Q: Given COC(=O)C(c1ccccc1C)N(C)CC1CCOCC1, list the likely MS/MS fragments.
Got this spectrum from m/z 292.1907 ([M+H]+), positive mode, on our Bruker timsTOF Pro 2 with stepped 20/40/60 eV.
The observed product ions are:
strong (>30%): 91.055 [C7H7+] 103.055 [C8H7+] 105.071 [C8H9+] 135.081 [C9H11O+] 163.076 [C10H11O2+] 292.191 [C17H26NO3+]
medium (5-30%): 77.039 [C6H5+] 99.081 [C6H11O+] 119.050 [C8H7O+] 121.066 [C8H9O+] 128.108 [C7H14NO+] 131.050 [C9H7O+]
